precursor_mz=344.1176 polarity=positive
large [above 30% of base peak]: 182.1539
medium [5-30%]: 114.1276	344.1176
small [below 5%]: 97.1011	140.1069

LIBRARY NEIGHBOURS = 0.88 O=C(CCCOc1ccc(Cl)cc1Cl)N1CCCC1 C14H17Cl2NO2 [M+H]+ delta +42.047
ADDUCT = [M+H]+
FORMULA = C17H23Cl2NO2
FRAGMENTS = 182.1539 C11H20NO+, 140.1069 C8H14NO+, 114.1276 C7H16N+
GROUPS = amide, benzene ring, piperidine, aryl chloride
SMILES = CC1CC(C)CN(C(=O)CCCOc2ccc(Cl)cc2Cl)C1
INSTRUMENT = Orbitrap ID-X
COLLISION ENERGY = 30% (normalized)
